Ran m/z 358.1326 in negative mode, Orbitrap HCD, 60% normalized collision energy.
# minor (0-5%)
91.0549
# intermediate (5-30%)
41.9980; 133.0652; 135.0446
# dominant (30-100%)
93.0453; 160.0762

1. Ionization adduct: [M+Cl]-
2. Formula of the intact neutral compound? C19H21N3O2
3. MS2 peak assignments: 160.0762 C10H10NO-, 133.0652 C9H9O-, 93.0453 C5H5N2-, 91.0549 C7H7-, 41.9980 CNO-
4. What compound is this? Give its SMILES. c1cnccc1NC(=O)C1CCCN(C(=O)c2ccc(C)cc2)C1
